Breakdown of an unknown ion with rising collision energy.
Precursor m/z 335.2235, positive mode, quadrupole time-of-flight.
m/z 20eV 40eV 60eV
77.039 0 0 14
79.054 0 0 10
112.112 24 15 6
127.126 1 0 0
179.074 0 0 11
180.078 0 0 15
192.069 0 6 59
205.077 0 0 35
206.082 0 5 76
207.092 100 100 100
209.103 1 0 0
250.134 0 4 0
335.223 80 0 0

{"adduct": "[M+H]+", "fragments": "207.092 C14H11N2+, 206.082 C14H10N2+, 205.077 C14H9N2+, 192.069 C13H8N2+, 112.112 C7H14N+, 77.039 C6H5+", "formula": "C21H26N4", "smiles": "CCN1CCC(NCc2ccc(-n3cnc4ccccc43)cc2)CC1"}
